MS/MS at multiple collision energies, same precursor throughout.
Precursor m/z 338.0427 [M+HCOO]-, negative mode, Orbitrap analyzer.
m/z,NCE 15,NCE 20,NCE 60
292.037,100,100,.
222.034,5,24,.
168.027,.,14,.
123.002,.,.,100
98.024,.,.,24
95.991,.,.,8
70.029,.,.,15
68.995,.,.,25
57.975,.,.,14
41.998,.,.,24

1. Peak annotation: 292.037 C10H9F3N3O2S-; 222.034 C9H8N3O2S-; 98.024 C4H4NO2-; 70.029 C3H4NO-; 68.995 CF3-; 41.998 CNO-
2. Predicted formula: C10H10F3N3O2S
3. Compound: N-(3,3,3-trifluoro-2-hydroxy-2-methylpropyl)imidazo[4,3-b][1,3]thiazole-3-carboxamide
4. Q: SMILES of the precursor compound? N(CC(C)(O)C(F)(F)F)C(=O)c1csc2cncn12
